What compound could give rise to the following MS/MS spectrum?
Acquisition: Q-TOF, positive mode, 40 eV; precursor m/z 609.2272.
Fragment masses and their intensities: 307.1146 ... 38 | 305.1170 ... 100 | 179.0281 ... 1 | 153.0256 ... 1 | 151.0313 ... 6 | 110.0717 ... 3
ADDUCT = [2M+H]+
FORMULA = C15H17ClN4O
NAME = 1-(4-chlorophenyl)-N-[(4,5-dimethyl-4H-1,2,4-triazol-3-yl)methyl]cyclopropane-1-carboxamide
SMILES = Cc1nnc(CNC(=O)C2(c3ccc(Cl)cc3)CC2)n1C
